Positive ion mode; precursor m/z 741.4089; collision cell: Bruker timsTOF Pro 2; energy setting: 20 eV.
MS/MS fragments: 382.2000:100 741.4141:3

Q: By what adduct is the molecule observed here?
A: [2M+Na]+
Q: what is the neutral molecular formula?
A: C21H29NO4
